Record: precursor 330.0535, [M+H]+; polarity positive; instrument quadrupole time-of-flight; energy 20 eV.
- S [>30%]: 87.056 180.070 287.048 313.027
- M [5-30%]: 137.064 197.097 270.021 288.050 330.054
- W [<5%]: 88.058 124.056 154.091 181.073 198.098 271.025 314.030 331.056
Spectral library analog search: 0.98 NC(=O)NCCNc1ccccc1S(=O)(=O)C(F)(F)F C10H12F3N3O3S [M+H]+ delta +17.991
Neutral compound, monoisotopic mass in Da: 329.0457
Anyone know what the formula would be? C10H11F4N3O3S
Can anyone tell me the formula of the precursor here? C10H12F4N3O3S+
Loss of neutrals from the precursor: H3N (ammonia) to 313.027; CHNO (isocyanic acid) to 287.048
Annotation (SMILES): NC(=O)NCCNc1ccc(F)cc1S(=O)(=O)C(F)(F)F
